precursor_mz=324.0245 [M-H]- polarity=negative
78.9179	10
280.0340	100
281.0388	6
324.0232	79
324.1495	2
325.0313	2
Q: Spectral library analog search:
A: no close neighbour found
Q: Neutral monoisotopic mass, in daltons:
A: 325.0314
Q: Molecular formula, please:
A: C14H16BrNO3
Q: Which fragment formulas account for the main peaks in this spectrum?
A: 280.0340 C13H15BrNO-; 78.9179 Br-
Q: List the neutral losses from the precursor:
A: CO2 (carbon dioxide) to 280.0340
Q: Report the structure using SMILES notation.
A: Cc1c(Br)cccc1C(=O)N1CCCC(C(=O)O)C1
Q: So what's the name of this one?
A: 1-(3-bromo-2-methylbenzoyl)piperidine-3-carboxylic acid
Q: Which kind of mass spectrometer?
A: Bruker timsTOF Pro 2
Q: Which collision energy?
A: 20 eV
Q: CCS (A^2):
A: 178.3
